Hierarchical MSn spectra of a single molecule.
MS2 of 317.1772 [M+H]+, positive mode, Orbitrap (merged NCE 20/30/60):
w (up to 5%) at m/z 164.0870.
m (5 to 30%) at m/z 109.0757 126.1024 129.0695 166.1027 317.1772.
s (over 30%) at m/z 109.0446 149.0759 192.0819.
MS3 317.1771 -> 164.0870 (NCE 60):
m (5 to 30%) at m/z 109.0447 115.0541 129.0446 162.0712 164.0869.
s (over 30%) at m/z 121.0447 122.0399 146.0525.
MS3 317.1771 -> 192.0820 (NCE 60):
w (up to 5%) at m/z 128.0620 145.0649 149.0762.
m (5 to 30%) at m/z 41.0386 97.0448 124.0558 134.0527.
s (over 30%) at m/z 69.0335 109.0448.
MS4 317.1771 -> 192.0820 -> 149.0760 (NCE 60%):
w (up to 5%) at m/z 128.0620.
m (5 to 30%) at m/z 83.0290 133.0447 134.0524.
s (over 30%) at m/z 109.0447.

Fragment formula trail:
C17H22FN4O+ -(C7H11N3O)-> C10H11FN+
C17H22FN4O+ -(C6H11N3)-> C11H11FNO+ -(CHNO)-> C10H10F+
Question: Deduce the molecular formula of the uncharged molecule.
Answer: C17H21FN4O
Question: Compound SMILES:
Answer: Cn1cc(CCNC(=O)N2CCCC2c2ccc(F)cc2)cn1
